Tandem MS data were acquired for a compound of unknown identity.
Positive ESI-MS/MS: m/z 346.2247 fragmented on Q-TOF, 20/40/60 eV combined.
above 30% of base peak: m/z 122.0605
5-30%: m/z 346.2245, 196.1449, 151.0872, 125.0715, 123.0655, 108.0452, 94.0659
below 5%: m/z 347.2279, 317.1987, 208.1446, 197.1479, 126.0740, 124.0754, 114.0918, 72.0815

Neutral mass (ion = [M+H]+): 346.2247 - 1.0073 = 345.2174 Da.
There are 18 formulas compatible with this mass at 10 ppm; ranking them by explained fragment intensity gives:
C15H28FN5O3 -0.6 ppm, 97%
C16H32N3O3P -2.0 ppm, 97%
C18H27N5O2 +2.7 ppm, 97%
C13H28ClN9 +5.2 ppm, 97%
C15H31N5O2S -7.0 ppm, 97%
Although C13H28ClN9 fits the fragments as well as C18H27N5O2 does, the formula is C18H27N5O2 (+2.7 ppm, RDBE 8).
Reading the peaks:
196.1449 C10H18N3O+, loss of C8H10N2O
151.0872 C8H11N2O+, loss of C10H17N3O
125.0715 C6H9N2O+, loss of C12H19N3O
122.0605 C7H8NO+, loss of C11H20N4O
114.0918 C6H12NO+, loss of C12H16N4O
108.0452 C6H6NO+, loss of C12H22N4O
94.0659 C6H8N+, loss of C12H20N4O2
Each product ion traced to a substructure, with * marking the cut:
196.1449 *C1OCCN(CC)C1c1ccnn1C
151.0872 *CNCc1ccc(OC)nc1
125.0715 *NCc1ccc(O*)nc1
122.0605 *Cc1ccc(OC)nc1
So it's CCN1CCOC(CNCc2ccc(OC)nc2)C1c1ccnn1C, which fits C18H27N5O2.
